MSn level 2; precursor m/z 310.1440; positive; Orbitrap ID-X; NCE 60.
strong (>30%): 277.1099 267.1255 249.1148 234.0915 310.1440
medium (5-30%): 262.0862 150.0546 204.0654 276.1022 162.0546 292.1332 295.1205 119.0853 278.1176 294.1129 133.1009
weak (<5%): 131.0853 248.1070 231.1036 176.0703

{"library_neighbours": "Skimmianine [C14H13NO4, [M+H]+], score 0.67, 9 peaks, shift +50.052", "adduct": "[M+H]+", "neutral_mass": "309.1365", "candidate_formulas": "C10H21FN5O3P (+0.4 ppm), C19H19NO3 (+0.7 ppm), C11H23N3O5S (+2.9 ppm); 16 CHNOPSFCl formulas within 5 ppm", "formula": "C19H19NO3", "fragments": "277.1099 C18H15NO2+, 267.1255 C17H17NO2+, 262.0862 C17H12NO2+, 249.1148 C17H15NO+, 234.0915 C16H12NO+", "smiles": "c1(OC)ccc2c(=O)c(-c3c(C)cc(C)cc3C)c(O)[nH]c2c1"}
